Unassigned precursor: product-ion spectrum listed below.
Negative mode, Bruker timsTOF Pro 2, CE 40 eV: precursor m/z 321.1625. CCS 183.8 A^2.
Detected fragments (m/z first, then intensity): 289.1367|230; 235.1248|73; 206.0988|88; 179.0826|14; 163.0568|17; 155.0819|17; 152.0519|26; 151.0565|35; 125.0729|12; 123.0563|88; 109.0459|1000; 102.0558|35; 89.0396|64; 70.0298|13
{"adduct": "[M-H]-", "neutral_losses": "CH4O (methanol) to 289.1367", "formula": "C17H23FN2O3", "groups": "amide; methoxy; benzene ring; piperidine; aryl fluoride", "smiles": "COCCC(=O)N1CCC(NC(=O)c2ccc(F)cc2C)CC1"}
